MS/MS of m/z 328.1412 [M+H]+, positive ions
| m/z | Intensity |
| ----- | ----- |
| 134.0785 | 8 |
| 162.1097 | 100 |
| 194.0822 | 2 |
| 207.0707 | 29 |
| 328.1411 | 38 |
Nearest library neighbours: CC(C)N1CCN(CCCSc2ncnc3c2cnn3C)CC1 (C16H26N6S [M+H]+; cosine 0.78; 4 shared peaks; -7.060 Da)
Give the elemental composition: C14H19F2N5S
Which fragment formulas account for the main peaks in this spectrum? 207.0707 C9H11N4S+, 162.1097 C8H14F2N+, 134.0785 C6H10F2N+
Calculate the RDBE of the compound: 7
Compound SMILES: Cn1ncc2c(SCCCN3CCC(F)(F)CC3)ncnc21
Which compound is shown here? 4,4-difluoro-1-[3-({1-methyl-1H-pyrazolo[3,4-d]pyrimidin-4-yl}sulfanyl)propyl]piperidine
MS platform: Bruker timsTOF Pro 2
Energy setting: 20 eV
